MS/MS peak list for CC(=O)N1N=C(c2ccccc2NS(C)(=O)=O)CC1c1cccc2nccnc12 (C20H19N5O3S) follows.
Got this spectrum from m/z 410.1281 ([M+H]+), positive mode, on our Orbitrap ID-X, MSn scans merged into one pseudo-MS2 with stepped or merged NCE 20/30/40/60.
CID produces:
**Major (30-100%)** 127.0122; 160.0869; 241.1081; 288.1243; 289.1321
**Moderate (5-30%)** 89.0385; 92.0494; 106.0651; 133.0760; 143.0604; 156.0556; 170.0713; 202.0975; 244.0867; 261.1132; 271.0976; 273.1133; 331.1426; 368.1172; 410.1301
